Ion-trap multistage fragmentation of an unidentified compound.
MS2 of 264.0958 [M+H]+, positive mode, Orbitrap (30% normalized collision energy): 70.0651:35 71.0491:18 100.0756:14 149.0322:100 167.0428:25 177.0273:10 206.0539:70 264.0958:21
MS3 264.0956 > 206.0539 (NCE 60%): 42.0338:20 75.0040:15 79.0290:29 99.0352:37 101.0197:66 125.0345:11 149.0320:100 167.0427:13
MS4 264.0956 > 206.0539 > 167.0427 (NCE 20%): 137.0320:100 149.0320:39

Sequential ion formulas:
C10H13F3N3O2+ -(C3H6O)-> C7H7F3N3O+ -(C2HN)-> C5H6F3N2O+
Candidate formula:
C10H12F3N3O2
Can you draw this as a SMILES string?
O=C(Cn1ccc(C(F)(F)F)n1)N1CC(CO)C1
